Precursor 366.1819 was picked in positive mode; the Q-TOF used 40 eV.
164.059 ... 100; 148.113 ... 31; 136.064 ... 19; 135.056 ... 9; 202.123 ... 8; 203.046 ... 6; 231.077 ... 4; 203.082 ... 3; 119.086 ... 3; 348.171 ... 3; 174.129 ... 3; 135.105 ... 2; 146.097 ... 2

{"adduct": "[M+H]+", "candidate_formulas": "C21H23N3O3 (+1.9 ppm), C16H23F4N3O2 (+5.4 ppm), C18H25ClFN5 (-9.9 ppm); 56 CHNOPSFCl formulas within 10 ppm", "formula": "C21H23N3O3", "groups": "lactam; aniline nitrogen; benzene ring", "smiles": "Cc1cc(C)c(N2CCC(Nc3ccc4c(c3)OCC(=O)N4)C2=O)c(C)c1"}
